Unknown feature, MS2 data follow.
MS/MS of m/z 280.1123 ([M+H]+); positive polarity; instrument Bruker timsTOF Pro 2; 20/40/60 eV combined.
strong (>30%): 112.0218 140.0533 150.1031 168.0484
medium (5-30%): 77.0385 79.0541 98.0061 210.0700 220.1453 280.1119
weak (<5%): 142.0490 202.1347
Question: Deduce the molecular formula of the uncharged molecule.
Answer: C13H17N3O2S
Question: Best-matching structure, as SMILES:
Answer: CCCc1nc(Cn2c3c(sc2=O)CCCC3)no1
